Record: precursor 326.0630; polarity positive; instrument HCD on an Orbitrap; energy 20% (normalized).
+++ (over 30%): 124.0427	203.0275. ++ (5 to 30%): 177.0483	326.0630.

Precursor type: [M+H]+. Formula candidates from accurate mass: C11H9F2N7OS (0.0 ppm), C13H15N3O3S2 (+0.7 ppm), C10H16NO9P (-1.7 ppm); 43 CHNOPSFCl formulas within 5 ppm. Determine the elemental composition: C13H15N3O3S2. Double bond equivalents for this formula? 8. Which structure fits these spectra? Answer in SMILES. CS(=O)(=O)CCNC(=O)Nc1cc(-c2ccccc2)ns1.
